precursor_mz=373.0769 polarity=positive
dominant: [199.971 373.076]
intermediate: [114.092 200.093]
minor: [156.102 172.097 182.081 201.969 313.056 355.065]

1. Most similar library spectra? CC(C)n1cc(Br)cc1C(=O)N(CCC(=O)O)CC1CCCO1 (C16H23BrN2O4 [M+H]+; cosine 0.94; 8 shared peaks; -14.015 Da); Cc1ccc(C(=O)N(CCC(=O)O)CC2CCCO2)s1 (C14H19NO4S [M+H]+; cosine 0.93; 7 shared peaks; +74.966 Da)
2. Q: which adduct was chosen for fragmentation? [M+H]+
3. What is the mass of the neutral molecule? 372.0685
4. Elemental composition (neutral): C15H21BrN2O4
5. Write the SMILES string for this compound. C(C)n1cc(Br)cc1C(=O)N(CCC(=O)O)CC1CCCO1
6. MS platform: Bruker timsTOF Pro 2
7. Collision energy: 20 eV
8. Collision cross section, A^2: 177.3
